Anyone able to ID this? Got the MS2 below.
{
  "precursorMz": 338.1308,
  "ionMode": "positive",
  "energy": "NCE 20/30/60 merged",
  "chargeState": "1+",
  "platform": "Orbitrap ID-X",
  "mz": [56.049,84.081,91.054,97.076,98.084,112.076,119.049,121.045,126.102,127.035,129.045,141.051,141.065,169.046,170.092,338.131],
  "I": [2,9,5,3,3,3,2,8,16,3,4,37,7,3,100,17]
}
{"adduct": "[M+H]+", "precursor_ion": "C16H18F2N3O3+", "formula": "C16H17F2N3O3", "groups": "amide, benzene ring, piperidine, aryl fluoride", "smiles": "O=C(CCc1cccc(F)c1F)N1CCCC(c2n[nH]c(=O)o2)C1"}
